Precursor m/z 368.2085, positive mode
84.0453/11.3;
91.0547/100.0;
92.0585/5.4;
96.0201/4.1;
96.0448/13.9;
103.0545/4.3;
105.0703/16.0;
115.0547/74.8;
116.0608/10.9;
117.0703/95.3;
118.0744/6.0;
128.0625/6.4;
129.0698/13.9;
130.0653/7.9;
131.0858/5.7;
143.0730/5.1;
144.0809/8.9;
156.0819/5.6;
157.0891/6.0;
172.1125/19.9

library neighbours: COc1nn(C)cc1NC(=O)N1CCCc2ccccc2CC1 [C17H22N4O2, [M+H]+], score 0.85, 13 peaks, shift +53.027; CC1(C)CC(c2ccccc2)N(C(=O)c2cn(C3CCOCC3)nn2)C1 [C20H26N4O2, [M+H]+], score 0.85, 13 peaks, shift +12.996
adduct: [M+H]+
formula: C20H25N5O2
fragments: 172.1125 C12H14N+, 129.0698 C10H9+, 117.0703 C9H9+, 115.0547 C9H7+, 105.0703 C8H9+, 96.0448 C5H6NO+, 91.0547 C7H7+, 84.0453 C4H6NO+
smiles: CC(C)(C)n1cc(C(=O)NC2CC(=O)N(C3CC3c3ccccc3)C2)nn1
instrument: Bruker timsTOF Pro 2
collision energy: 60 eV
ccs: 199.5
